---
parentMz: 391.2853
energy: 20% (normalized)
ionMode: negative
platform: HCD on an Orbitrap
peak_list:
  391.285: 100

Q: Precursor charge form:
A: [M-H]-
Q: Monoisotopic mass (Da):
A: 392.2927
Q: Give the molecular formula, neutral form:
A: C24H40O4
